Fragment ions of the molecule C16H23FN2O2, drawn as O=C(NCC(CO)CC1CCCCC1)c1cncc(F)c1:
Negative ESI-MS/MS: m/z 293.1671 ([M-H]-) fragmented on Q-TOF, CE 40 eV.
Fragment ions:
ion at 76.020, 0.08 C5H2N-
ion at 96.026, 0.73 C5H3FN-
ion at 137.097, 0.06 C9H13O-
ion at 139.031, 0.07 C6H4FN2O-
ion at 139.113, 1.00 C9H15O-
CCS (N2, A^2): 175.4
